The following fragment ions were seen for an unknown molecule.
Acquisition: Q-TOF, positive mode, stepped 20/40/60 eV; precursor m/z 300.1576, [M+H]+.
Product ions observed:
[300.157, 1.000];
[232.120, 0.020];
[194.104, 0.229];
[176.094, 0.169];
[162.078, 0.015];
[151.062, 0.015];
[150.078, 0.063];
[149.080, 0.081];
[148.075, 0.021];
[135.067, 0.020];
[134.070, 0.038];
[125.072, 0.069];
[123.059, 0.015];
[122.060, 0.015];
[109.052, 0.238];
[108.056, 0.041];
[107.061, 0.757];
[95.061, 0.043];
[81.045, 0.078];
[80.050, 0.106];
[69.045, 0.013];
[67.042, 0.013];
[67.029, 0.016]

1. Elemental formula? C14H17N7O
2. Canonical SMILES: Cc1cc(N2CCOC(Cn3cccn3)C2)n2ncnc2n1
